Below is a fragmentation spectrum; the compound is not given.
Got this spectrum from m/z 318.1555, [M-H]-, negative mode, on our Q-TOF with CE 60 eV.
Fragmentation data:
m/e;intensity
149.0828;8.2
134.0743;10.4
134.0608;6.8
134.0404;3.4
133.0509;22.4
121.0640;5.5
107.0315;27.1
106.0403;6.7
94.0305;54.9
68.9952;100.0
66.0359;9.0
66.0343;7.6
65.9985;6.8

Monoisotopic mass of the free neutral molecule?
319.1620
PRECURSOR_FORMULA:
C13H19F3N5O-
Peak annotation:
149.0828 C7H9N4-; 106.0403 C5H4N3-; 94.0305 C5H4NO-; 68.9952 CF3-; 66.0343 C4H4N-
Suggest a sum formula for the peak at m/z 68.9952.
CF3-
What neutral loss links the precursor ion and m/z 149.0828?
C6H10F3NO
Best-fit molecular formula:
C13H20F3N5O
Q: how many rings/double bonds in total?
5
Substructures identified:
amide; tertiary amine; trifluoromethyl
Top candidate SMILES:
CC(C(=O)NCC(F)(F)F)N(C)Cc1nnc(C2CC2)n1C
Any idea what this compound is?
2-{[(5-cyclopropyl-4-methyl-4H-1,2,4-triazol-3-yl)methyl](methyl)amino}-N-(2,2,2-trifluoroethyl)propanamide
